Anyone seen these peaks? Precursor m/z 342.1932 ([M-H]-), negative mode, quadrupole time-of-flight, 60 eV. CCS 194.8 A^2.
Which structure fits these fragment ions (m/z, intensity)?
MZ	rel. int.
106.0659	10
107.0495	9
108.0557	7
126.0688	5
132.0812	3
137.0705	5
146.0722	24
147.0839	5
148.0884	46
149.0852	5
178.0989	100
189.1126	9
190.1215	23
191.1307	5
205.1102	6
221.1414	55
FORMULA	C18H25N5O2
SMILES	CCc1[nH]ccc1C(=O)N1CC(c2nc(COC)n[nH]2)C(C2CC2)C1
NAME	5-[(3R,4R)-4-cyclopropyl-1-(2-ethyl-1H-pyrrole-3-carbonyl)pyrrolidin-3-yl]-3-(methoxymethyl)-1H-1,2,4-triazole
